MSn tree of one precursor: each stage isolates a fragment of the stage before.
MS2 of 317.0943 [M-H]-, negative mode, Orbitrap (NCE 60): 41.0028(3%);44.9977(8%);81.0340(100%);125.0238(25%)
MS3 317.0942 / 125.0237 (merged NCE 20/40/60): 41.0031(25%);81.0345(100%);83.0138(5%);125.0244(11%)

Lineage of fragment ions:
C16H14FN2O4-, minus C10H9FN2O gives C6H5O3-
FORMULA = C16H15FN2O4
SMILES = Cc1cc(OC2CN(C(=O)Nc3ccccc3F)C2)cc(=O)o1
